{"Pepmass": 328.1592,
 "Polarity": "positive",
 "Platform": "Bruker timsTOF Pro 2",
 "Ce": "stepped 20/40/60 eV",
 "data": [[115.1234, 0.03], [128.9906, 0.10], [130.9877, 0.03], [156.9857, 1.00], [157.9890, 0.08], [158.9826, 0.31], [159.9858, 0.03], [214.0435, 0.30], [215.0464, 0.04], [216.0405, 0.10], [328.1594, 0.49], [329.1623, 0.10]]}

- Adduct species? [M+H]+
- Mass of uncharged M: 327.1514
- Which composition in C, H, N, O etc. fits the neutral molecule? C16H23ClFN3O
- Identify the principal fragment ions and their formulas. 214.0435 C10H10ClFNO+; 156.9857 C7H3ClFO+; 128.9906 C6H3ClF+
- Structure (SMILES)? CCN1CCN(CCCNC(=O)c2ccc(F)cc2Cl)CC1
